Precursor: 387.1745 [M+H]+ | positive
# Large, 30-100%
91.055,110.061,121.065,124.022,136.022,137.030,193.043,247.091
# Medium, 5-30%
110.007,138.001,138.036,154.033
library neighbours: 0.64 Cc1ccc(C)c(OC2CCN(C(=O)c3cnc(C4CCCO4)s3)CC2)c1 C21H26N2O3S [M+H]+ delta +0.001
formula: C21H26N2O3S
fragments: 193.043 C9H9N2OS+; 137.030 C7H7NS+; 136.022 C7H6NS+; 121.065 C8H9O+; 91.055 C7H7+
groups: amide; methoxy; benzene ring; piperidine; thiazole
name: 4-[(2-methoxyphenyl)methyl]-1-[2-(oxolan-2-yl)-1,3-thiazole-5-carbonyl]piperidine
smiles: COc1ccccc1CC1CCN(C(=O)c2cnc(C3CCCO3)s2)CC1
instrument: Bruker timsTOF Pro 2
collision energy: 60 eV
ccs: 204.4
